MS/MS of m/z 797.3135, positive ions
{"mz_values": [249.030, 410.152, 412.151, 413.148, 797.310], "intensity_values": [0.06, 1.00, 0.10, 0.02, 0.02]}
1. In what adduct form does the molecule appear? [2M+Na]+
2. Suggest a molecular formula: C20H25N3O3S
3. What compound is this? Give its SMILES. CC(NC(=O)N1CCC(c2ccccc2)CC1)c1cccc(S(N)(=O)=O)c1
4. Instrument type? Bruker timsTOF Pro 2
5. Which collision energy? 20/40/60 eV combined
6. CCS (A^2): 276.1
